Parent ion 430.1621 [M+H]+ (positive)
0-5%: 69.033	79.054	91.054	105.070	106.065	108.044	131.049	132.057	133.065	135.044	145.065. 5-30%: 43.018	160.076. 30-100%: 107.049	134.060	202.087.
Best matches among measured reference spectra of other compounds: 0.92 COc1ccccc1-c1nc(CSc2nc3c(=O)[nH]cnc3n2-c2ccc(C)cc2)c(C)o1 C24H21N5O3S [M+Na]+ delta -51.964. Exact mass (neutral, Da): 429.1549. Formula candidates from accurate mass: C22H19N7O3 (-0.3 ppm), C11H25Cl2F4N9 (+0.5 ppm), C11H27ClF3N7O3S (+2.7 ppm); 83 CHNOPSFCl formulas within 5 ppm. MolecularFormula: C22H19N7O3. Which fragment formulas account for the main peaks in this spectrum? 202.087 C12H12NO2+, 160.076 C10H10NO+, 107.049 C7H7O+. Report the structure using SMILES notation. COc1ccccc1-c1nc(Cn2nnc(-c3nc(-c4ccccn4)no3)c2C)c(C)o1. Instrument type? Orbitrap ID-X. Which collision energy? NCE 60%.
